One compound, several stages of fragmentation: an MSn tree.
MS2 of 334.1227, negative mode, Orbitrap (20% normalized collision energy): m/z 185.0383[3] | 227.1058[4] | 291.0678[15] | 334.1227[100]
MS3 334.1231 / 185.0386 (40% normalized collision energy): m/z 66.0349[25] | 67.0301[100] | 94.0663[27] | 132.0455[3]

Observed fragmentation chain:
C16H20N3O3S-, minus C9H11NO gives C7H9N2O2S-
1. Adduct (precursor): [M-H]-
2. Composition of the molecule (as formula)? C16H21N3O3S
3. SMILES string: n1ccc(S(=O)(=O)Nc2ccccc2OC(C)C)n1C1CCC1
